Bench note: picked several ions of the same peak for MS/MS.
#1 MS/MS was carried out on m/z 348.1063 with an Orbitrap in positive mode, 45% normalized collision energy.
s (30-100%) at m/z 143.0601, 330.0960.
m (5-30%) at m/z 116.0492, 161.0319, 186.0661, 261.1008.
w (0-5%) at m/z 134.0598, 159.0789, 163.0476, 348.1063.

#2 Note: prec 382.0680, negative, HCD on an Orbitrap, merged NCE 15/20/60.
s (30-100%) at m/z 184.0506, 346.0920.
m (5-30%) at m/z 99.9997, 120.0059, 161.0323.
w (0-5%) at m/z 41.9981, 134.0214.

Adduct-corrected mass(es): 347.0990 from 348.1063 as [M+H]+; 347.0986 from 382.0680 as [M+Cl]-.
{"formula": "C16H12F3N5O", "fragments": "from the [M+Cl]- precursor, 184.0506 C10H6N3O-; 161.0323 C6H4F3N2-", "smiles": "c1ccc(-c2ccn[nH]2)cc1NC(=O)c1cc(C(F)(F)F)nc(C)n1"}
